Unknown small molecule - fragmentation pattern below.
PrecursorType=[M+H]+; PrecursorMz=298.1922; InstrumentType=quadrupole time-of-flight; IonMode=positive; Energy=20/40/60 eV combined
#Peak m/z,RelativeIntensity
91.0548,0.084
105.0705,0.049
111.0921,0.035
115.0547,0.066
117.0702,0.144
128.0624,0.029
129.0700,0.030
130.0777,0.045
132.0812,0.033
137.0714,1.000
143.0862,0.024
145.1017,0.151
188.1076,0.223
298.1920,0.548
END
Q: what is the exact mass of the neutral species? 297.1841
Formula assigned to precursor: C18H24N3O+
Product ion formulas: 188.1076 C12H14NO+; 145.1017 C11H13+; 137.0714 C7H9N2O+; 130.0777 C10H10+; 117.0702 C9H9+; 115.0547 C9H7+; 105.0705 C8H9+; 91.0548 C7H7+
Can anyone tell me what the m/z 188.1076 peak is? C12H14NO+
Which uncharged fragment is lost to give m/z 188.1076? C6H10N2
Diagnostic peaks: 91.0548 = benzyl/tropylium
What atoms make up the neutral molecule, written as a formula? C18H23N3O
Determine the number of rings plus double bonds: 9
Key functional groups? amide, benzene ring, pyrazole
Structure, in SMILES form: CCC1c2ccccc2CCN1C(=O)c1c(C)nn(C)c1C
